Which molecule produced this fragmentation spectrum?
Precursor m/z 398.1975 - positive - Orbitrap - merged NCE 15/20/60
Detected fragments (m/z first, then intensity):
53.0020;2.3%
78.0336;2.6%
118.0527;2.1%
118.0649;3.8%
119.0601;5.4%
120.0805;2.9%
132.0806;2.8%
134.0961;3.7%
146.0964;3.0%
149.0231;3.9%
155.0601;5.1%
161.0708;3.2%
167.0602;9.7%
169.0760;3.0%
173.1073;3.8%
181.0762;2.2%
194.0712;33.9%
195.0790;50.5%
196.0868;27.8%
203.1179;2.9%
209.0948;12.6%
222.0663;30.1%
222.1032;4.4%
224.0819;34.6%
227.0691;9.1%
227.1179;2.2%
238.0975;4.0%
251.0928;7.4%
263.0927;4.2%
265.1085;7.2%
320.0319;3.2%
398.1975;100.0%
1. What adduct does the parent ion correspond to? [M+H]+
2. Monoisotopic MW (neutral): 397.1903
3. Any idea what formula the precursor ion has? C24H24N5O+
4. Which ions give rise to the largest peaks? 265.1085 C15H13N4O+; 251.0928 C14H11N4O+; 224.0819 C13H10N3O+; 222.0663 C13H8N3O+; 196.0868 C12H10N3+; 195.0790 C12H9N3+; 194.0712 C12H8N3+; 167.0602 C11H7N2+
5. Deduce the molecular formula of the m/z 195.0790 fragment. C12H9N3+
6. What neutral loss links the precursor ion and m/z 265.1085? C9H11N
7. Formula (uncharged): C24H23N5O
8. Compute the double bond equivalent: 16
9. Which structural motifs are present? amide; aniline nitrogen; benzene ring; pyridine; piperazine; imidazole
10. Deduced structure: Cc1ccccc1N1CCN(C(=O)c2ccc(-n3cnc4ccccc43)nc2)CC1
